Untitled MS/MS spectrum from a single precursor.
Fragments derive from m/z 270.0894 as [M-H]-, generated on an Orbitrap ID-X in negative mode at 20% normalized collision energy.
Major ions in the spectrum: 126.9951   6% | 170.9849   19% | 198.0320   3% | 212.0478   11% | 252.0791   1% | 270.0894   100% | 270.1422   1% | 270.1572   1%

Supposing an [M-H]- ion, M works out to 270.0894 + 1.0073 = 271.0967 Da.
My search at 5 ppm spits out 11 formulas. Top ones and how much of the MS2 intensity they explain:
C11H14FN3O4 -0.6 ppm, 100%
C11H20ClF2NS -2.3 ppm, 47%
C12H18NO4P -2.5 ppm, 100%
C13H18ClNO3 -3.1 ppm, 100%
C8H15F2N3O5 -4.8 ppm, 100%
Candidates C13H18ClNO3 and C11H14FN3O4 explain the spectrum equally; C13H18ClNO3 is correct (-3.1 ppm, RDBE 5).
Observed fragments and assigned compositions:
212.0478 C10H11ClNO2-, loss of C3H6O
126.9951 C6H4ClO-, loss of C7H13NO2
Parts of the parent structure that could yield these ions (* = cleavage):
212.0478 *CN(CC)C(=O)c1cc(Cl)ccc1O
126.9951 *c1cc(Cl)ccc1O
Taken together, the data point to CCN(CC(C)(C)O)C(=O)c1cc(Cl)ccc1O (C13H18ClNO3).
